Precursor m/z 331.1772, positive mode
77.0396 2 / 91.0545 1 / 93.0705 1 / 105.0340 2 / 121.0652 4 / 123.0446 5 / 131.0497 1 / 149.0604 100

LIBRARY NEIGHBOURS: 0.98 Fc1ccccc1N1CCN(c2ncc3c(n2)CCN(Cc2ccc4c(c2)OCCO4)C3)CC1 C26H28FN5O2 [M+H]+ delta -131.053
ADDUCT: [M+H]+
NEUTRAL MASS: 330.1692
FORMULA: C17H22N4O3
FRAGMENTS: 149.0604 C9H9O2+, 123.0446 C7H7O2+, 121.0652 C8H9O+
RDBE: 9
SMILES: COC1CC(c2nc(C)n[nH]2)N(Cc2ccc3c(c2)OCCO3)C1
NAME: 5-[(2S,4R)-1-[(2,3-dihydro-1,4-benzodioxin-6-yl)methyl]-4-methoxypyrrolidin-2-yl]-3-methyl-1H-1,2,4-triazole
INSTRUMENT: Bruker timsTOF Pro 2
COLLISION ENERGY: 40 eV
CCS: 178.5
